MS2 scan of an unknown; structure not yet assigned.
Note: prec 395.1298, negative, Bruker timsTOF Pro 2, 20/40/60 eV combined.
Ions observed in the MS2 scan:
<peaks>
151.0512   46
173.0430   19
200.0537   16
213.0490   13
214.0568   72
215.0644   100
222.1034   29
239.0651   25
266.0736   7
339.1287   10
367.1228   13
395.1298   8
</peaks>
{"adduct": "[M-H]-", "formula": "C19H20N6O2S", "smiles": "CN(C)C(=O)Cn1cc(C(=O)Nc2nc(-c3ccc4c(c3)CCC4)cs2)nn1"}
